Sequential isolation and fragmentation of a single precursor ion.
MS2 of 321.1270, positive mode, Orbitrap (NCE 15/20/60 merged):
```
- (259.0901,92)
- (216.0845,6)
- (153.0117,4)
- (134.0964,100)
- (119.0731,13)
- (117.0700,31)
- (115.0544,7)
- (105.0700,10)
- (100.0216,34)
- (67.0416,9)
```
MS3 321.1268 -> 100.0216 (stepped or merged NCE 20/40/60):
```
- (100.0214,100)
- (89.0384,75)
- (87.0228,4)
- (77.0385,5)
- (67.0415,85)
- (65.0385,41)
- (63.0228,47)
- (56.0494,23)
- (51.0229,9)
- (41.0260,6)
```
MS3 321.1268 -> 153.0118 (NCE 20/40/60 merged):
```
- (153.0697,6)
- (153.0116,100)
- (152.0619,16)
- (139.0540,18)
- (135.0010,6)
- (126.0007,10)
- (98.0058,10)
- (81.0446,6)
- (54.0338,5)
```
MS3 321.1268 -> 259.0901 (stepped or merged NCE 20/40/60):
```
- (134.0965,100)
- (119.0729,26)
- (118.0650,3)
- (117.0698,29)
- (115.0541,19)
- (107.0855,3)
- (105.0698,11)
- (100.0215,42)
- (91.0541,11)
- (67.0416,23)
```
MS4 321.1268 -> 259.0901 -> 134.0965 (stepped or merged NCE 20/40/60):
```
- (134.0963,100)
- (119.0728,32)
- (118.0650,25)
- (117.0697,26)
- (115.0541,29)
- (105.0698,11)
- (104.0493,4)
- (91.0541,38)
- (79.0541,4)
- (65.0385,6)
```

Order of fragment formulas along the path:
C16H21N2O3S+ -(C12H15NO3)-> C4H6NS+
C16H21N2O3S+ -(C10H16O2)-> C6H5N2OS+
C16H21N2O3S+ -(C2H6O2)-> C14H15N2OS+ -(C5H3NOS)-> C9H12N+
1. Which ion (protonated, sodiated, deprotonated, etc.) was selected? [M+H]+
2. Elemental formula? C16H20N2O3S
3. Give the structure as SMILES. Cc1ccc(C(CNC(=O)Nc2cccs2)OCCO)cc1
